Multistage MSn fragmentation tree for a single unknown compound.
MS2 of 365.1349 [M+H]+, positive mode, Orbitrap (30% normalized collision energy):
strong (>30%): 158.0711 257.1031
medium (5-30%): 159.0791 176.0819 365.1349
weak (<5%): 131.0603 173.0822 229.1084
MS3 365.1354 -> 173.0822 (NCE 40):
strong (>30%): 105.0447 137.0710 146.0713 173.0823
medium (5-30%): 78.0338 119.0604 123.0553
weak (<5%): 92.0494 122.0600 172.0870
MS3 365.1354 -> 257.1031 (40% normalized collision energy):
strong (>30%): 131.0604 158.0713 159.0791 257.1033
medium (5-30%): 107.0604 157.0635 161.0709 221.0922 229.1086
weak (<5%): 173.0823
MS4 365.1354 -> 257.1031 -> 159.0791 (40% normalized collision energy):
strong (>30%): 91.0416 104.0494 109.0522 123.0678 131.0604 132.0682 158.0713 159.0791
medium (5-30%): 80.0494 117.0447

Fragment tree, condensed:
C18H17N6O3+ -(C9H8N2O3)-> C9H9N4+
- Which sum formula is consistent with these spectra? C18H16N6O3
- Output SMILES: O=C(CCc1nc(-c2ccco2)no1)NCc1ccnc(-n2ccnc2)c1
